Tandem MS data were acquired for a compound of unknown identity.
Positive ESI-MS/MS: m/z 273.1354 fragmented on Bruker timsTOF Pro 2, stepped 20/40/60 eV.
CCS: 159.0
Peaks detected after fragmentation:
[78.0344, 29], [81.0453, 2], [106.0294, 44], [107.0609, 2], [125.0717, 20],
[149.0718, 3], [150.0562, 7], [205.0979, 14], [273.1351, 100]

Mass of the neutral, [M+H]+ basis: 273.1354 - 1.0073 = 272.1281 Da
Exam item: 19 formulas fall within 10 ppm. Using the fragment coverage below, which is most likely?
C11H17FN4O3 -1.3 ppm, 88%
C14H16N4O2 +2.9 ppm, 100%
C12H21N2O3P -3.1 ppm, 88%
We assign C14H16N4O2, which fits the MS/MS peaks best (+2.9 ppm; RDBE = 9).
Top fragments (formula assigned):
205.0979 C11H13N2O2+, loss of C3H4N2
150.0562 C8H8NO2+, loss of C6H9N3
149.0718 C8H9N2O+, loss of C6H8N2O
125.0717 C6H9N2O+, loss of C8H8N2O
106.0294 C6H4NO+, loss of C8H13N3O
78.0344 C5H4N+, loss of C9H13N3O2
Cleavage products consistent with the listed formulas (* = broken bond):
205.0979 *CC1CN(C(=O)c2cccnc2)CCO1
106.0294 *C(=O)c1cccnc1
78.0344 *c1cccnc1
Structure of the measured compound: 2-[(1H-pyrazol-1-yl)methyl]-4-(pyridine-3-carbonyl)morpholine, C14H16N4O2, O=C(c1cccnc1)N1CCOC(Cn2cccn2)C1.
